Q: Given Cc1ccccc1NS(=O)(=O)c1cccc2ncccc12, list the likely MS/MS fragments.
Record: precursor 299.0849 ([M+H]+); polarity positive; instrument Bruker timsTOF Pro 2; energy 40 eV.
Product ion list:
mz = np.array([129.058, 107.073, 106.066, 102.047])
relInt = np.array([100, 19, 8, 3])
assignment = ["C9H7N+", "C7H9N+", "C7H8N+", ""]
